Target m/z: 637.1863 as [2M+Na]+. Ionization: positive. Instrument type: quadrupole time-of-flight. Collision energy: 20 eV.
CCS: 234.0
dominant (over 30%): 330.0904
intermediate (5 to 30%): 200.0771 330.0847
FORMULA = C14H17N3O3S
